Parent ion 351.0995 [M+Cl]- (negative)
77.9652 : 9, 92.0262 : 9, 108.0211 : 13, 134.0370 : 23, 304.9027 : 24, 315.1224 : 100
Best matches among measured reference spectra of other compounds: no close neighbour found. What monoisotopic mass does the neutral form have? 316.1311. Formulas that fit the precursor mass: C9H19F3N6OS (+2.5 ppm), C18H20O5 (-3.1 ppm), C9H22F2N6S2 (-4.6 ppm); 22 CHNOPSFCl formulas within 5 ppm. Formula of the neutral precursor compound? C18H20O5. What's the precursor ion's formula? C18H20ClO5-. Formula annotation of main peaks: 315.1224 C18H19O5-; 134.0370 C8H6O2-; 92.0262 C6H4O-. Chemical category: Chalcones and dihydrochalcones. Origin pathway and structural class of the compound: Shikimates and Phenylpropanoids / Flavonoids. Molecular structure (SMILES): COc1cc(OC)c(CCC(=O)c2ccc(O)cc2)c(OC)c1. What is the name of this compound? Loureirin B. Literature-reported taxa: Garcinia dulcis. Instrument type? Orbitrap ID-X. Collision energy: merged NCE 15/20/60.
